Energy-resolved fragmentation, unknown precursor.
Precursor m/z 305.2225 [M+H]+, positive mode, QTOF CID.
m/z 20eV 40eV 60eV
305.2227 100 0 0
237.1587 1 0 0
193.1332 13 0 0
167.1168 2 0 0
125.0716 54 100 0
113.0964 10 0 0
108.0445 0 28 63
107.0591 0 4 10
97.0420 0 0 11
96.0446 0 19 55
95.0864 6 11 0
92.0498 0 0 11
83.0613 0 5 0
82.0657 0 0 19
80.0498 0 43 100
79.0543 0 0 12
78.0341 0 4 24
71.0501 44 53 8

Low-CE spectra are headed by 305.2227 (C18H29N2O2+); high-CE spectra are headed by 80.0498 (C5H6N+).
Fragment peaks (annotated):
193.1332 C11H17N2O+, 125.0716 C6H9N2O+, 113.0964 C7H13O+, 108.0445 C6H6NO+, 96.0446 C5H6NO+, 95.0864 C7H11+, 92.0498 C6H6N+, 82.0657 C5H8N+
Determine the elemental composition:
C18H28N2O2
Best-matching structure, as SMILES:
C(C)(C)OC1CC(NCc2ccnc(OC3CCCC3)c2)C1
